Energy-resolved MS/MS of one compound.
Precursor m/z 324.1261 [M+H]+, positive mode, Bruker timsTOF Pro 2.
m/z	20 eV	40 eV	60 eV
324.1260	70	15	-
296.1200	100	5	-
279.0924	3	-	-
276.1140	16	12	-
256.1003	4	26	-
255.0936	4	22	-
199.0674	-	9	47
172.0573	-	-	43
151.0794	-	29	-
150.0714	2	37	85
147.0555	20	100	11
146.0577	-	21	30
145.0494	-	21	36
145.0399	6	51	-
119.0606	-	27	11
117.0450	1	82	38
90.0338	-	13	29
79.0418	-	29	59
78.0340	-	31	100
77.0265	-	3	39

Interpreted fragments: 256.1003 C13H11FN5+; 255.0936 C15H12FN2O+; 199.0674 C12H8FN2+; 151.0794 C9H10FN+; 150.0714 C9H9FN+; 147.0555 C8H7N2O+; 145.0494 C7H5N4+; 145.0399 C8H5N2O+. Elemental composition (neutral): C17H14FN5O. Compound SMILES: O=C(c1cncc(-n2ccnn2)c1)N1CCCc2ccc(F)cc21.
